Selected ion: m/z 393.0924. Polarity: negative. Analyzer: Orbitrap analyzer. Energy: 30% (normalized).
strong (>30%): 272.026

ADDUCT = [M-H]-
CANDIDATE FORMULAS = C21H18N2O4S (+2.4 ppm), C16H25Cl2N2O3P (+4.3 ppm), C11H17ClF2N10S (-4.6 ppm); 94 CHNOPSFCl formulas within 5 ppm
FORMULA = C21H18N2O4S
RDBE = 14
SMILES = COc1ccc(CN(C2=NS(=O)(=O)c3ccccc32)c2ccc(O)cc2)cc1
